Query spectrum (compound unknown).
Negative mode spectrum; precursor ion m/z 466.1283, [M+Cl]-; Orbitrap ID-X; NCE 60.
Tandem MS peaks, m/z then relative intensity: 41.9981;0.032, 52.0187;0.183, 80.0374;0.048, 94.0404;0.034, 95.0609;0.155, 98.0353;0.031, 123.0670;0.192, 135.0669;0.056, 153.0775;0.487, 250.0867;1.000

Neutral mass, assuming [M+Cl]-: 466.1283 - 34.9694 = 431.1589 Da.
Of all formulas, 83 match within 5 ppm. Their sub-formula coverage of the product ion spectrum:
C15H25N7O6S +0.5 ppm, 100%
C18H22ClN9O2 +0.9 ppm, 100%
C23H21N5O4 -1.1 ppm, 100%
C17H22N9O3P +1.3 ppm, 100%
Tied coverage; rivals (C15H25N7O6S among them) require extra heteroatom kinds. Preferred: C23H21N5O4, -1.1 ppm, RDBE 16.
Annotated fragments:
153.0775 C6H9N4O-, loss of C17H12ClNO3
123.0670 C5H7N4-, loss of C18H14ClNO4
98.0353 C3H4N3O-, loss of C20H17ClN2O3
94.0404 C4H4N3-, loss of C19H17ClN2O4
80.0374 C4H4N2-, loss of C19H17ClN3O4
52.0187 C3H2N-, loss of C20H19ClN4O4
41.9981 CNO-, loss of C22H21ClN4O3; cyanate
Annotation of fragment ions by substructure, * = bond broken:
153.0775 *N1CCn2nnc(CO)c2C1
123.0670 *c1nnn2c1CN(*)CC2
98.0353 *c1c(CO)nnn1*
The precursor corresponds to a C23H21N5O4 species with structure COC(=O)c1cccc(C#Cc2cccc(NC(=O)N3CCn4nnc(CO)c4C3)c2)c1.
